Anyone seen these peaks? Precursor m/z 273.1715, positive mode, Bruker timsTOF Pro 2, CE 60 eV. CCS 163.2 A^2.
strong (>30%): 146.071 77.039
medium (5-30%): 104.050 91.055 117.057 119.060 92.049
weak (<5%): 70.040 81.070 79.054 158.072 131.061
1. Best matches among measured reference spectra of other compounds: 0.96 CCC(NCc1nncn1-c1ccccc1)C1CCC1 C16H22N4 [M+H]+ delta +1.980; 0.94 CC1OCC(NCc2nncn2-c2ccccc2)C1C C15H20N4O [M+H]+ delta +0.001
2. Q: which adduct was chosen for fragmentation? [M+H]+
3. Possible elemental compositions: C7H22ClFN8 (+0.8 ppm), C15H20N4O (+1.9 ppm), C13H25N2O2P (-4.2 ppm); 10 CHNOPSFCl formulas within 10 ppm
4. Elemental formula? C15H20N4O
5. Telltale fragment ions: 77.039 = phenyl
6. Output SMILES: CC1(C)CC(NCc2nncn2-c2ccccc2)CO1
7. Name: 5,5-dimethyl-N-[(4-phenyl-4H-1,2,4-triazol-3-yl)methyl]oxolan-3-amine
